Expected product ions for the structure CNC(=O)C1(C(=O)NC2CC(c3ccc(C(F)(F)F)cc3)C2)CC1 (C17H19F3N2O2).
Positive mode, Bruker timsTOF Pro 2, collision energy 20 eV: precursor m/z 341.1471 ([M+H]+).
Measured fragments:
abundant [30-100%] at m/z 126.0555 143.0821 199.0733 341.1479.
less abundant [5-30%] at m/z 97.0292 114.0556 125.0716 197.0577 310.1061 323.1374.
low abundance [0-5%] at m/z 179.0675.
Ion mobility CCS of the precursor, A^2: 189.3
